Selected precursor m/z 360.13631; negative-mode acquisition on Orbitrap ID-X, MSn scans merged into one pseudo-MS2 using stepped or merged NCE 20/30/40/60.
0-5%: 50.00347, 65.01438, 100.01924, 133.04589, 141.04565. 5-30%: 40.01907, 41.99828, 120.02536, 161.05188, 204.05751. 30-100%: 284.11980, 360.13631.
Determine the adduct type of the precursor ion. [M-H]-
What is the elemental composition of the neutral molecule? C18H20FN3O4
Proposed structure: COCC1(C(=O)O)CCN(C(=O)c2cc(-c3ccc(F)cc3)n[nH]2)CC1
